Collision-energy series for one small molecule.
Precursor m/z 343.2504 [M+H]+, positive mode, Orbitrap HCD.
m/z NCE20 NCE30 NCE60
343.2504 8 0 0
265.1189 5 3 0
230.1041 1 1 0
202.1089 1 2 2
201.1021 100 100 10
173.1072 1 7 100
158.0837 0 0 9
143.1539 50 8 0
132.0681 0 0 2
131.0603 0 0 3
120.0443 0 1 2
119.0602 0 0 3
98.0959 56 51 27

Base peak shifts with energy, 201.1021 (C12H13N2O+) first, then 173.1072 (C11H13N2+) at the top of the ramp.
Formula: C20H30N4O. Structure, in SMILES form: CN(C)CC1CCN(C(=O)C(C)(C)Cc2nc3ccccc3[nH]2)CC1.
